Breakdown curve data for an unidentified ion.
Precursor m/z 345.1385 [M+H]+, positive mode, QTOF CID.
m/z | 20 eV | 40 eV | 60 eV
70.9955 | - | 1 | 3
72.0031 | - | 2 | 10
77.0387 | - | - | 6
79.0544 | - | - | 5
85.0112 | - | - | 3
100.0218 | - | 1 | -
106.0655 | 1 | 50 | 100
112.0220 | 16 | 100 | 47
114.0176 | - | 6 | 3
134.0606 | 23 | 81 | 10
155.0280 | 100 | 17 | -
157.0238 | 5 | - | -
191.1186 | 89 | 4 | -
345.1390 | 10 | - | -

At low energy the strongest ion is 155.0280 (C6H7N2OS+), but at high energy 106.0655 (C7H8N+) outgrows it.
Which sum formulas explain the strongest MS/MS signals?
191.1186 C11H15N2O+; 155.0280 C6H7N2OS+; 134.0606 C8H8NO+; 112.0220 C5H6NS+; 106.0655 C7H8N+
Q: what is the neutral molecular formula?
C17H20N4O2S
Can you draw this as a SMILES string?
Cc1csc(CNC(=O)N(Cc2ccc(C(N)=O)cc2)C2CC2)n1
